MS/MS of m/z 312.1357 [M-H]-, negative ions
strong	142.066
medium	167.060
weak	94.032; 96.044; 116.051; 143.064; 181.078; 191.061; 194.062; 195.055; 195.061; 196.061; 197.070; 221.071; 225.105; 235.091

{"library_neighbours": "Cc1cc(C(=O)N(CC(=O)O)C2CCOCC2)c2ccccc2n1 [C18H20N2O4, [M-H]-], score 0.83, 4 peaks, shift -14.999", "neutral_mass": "313.1426", "formula": "C17H19N3O3", "fragments": "235.091 C15H11N2O-, 143.064 C9H7N2-, 142.066 C10H8N-", "groups": "amide, alcohol, benzene ring, pyridine, piperidine", "smiles": "n1cc(C(=O)N2CCC(O)(C(N)=O)CC2)c(C)c2ccccc12", "instrument": "Bruker timsTOF Pro 2", "collision_energy": "60 eV", "ccs": "178.0"}
